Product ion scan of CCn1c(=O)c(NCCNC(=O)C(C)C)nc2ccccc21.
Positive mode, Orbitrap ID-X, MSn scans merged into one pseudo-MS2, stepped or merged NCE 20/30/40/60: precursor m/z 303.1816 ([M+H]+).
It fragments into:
m/z;rel_int;Ion
188.082;100.0;C10H10N3O+
162.066;79.4;C8H8N3O+
144.056;57.6;C8H6N3+
216.113;49.5;C12H14N3O+
161.071;47.5;C9H9N2O+
114.091;40.4;C6H12NO+
90.034;30.1;
190.097;26.4;C10H12N3O+
133.076;21.9;C8H9N2+
117.045;16.5;C7H5N2+
119.060;16.4;C7H7N2+
92.049;15.1;
233.140;10.8;C12H17N4O+
43.054;10.6;C3H7+
75.023;9.5;
65.039;9.2;
